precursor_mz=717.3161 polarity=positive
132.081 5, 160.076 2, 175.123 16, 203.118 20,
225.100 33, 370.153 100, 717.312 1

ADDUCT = [2M+Na]+
NEUTRAL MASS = 347.1634
FORMULA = C21H21N3O2
FRAGMENTS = 370.153 C21H21N3NaO2+; 225.100 C12H14N2NaO+; 203.118 C12H15N2O+; 175.123 C11H15N2+; 132.081 C9H10N+
SMILES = Cc1ccccc1C1C(=O)NCCN1Cc1cc(-c2ccccc2)on1
INSTRUMENT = Bruker timsTOF Pro 2
COLLISION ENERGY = 20/40/60 eV combined
CCS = 273.9
